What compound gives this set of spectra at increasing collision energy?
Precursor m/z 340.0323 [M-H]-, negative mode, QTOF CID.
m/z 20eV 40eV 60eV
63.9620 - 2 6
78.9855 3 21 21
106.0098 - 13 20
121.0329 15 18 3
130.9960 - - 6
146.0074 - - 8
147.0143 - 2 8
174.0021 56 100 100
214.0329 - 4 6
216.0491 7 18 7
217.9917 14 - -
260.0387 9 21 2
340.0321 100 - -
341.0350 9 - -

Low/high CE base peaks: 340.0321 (C14H14NO5S2-) / 174.0021 (C9H4NOS-).
Q: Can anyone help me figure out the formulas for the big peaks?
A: 260.0387 C13H10NO3S-; 217.9917 C10H4NO3S-; 216.0491 C12H10NOS-; 174.0021 C9H4NOS-; 121.0329 C4H9O2S-; 106.0098 C3H6O2S-; 78.9855 CH3O2S-
Q: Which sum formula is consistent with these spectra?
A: C14H15NO5S2
Q: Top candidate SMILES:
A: CC(C)(C(=O)Nc1ccc2sc(C(=O)O)cc2c1)S(C)(=O)=O
